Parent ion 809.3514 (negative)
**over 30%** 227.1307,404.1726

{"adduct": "[2M-H]-", "neutral_mass": "405.1801", "formula": "C22H23N5O3", "precursor_ion": "C44H45N10O6-", "fragments": "404.1726 C22H22N5O3-, 227.1307 C13H15N4-", "smiles": "O=C(NCc1ccc2c(c1)OCO2)N1CCCC(c2n[nH]c(-c3ccccc3)n2)C1", "name": "N-[(1,3-dioxaindan-5-yl)methyl]-3-(5-phenyl-1H-1,2,4-triazol-3-yl)piperidine-1-carboxamide", "instrument": "Bruker timsTOF Pro 2", "collision_energy": "20/40/60 eV combined", "ccs": "274.8"}
